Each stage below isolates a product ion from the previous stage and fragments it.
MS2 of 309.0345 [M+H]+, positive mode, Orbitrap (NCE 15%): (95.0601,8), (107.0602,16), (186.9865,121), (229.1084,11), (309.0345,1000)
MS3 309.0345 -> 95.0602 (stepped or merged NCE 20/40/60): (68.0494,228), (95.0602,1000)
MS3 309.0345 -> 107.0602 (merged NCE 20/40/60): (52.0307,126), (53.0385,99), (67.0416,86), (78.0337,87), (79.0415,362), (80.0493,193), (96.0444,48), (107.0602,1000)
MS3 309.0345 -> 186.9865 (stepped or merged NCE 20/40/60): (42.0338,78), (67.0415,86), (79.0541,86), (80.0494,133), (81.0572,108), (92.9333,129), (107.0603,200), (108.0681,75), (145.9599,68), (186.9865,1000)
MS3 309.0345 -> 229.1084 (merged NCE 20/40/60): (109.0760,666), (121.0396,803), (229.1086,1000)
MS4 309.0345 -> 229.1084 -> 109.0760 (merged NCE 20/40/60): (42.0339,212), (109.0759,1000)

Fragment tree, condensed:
C12H14BrN4O+ -(C7H7BrN2O)-> C5H7N2+
C12H14BrN4O+ -(C6H7BrN2O)-> C6H7N2+
C12H14BrN4O+ -(C6H6N2O)-> C6H8BrN2+
C12H14BrN4O+ -(BrH)-> C12H13N4O+ -(C6H4N2O)-> C6H9N2+
{"formula": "C12H13BrN4O", "smiles": "Cc1nn(CC(=O)Nc2cccnc2)c(C)c1Br", "name": "2-(4-bromo-3,5-dimethyl-1H-pyrazol-1-yl)-N-(3-pyridinyl)acetamide"}
